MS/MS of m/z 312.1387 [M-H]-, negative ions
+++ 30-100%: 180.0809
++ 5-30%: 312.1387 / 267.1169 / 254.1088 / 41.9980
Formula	C22H19NO
Fragments	180.0809 C13H10N-, 41.9980 CNO-
Diagnostic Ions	41.9980 = cyanate
Smiles	O=C(CCc1ccccc1)Nc1ccc2c(c1)Cc1ccccc1-2
Instrument	Orbitrap ID-X
Collision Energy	NCE 45
